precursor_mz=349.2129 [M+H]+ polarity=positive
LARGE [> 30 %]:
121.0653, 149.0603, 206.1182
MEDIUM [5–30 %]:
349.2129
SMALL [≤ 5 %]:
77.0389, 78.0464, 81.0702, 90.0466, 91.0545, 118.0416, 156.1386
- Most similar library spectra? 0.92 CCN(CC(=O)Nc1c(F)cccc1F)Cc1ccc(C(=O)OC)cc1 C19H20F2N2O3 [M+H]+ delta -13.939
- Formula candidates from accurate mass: C19H28N2O4 (+2.1 ppm), C19H28F4O (-5.8 ppm), C14H26F2N6O2 (-8.3 ppm); 31 CHNOPSFCl formulas within 10 ppm
- Formula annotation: C19H28N2O4
- Key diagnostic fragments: 91.0545 = benzyl/tropylium, 77.0389 = phenyl
- Which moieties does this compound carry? ester; amide; alcohol; methoxy; secondary amine; benzene ring
- Identify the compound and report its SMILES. COC(=O)c1ccc(CNC(C)(C)C(=O)NC2CCC(O)CC2)cc1
- Instrument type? Bruker timsTOF Pro 2
- Energy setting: stepped 20/40/60 eV
- CCS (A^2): 199.6
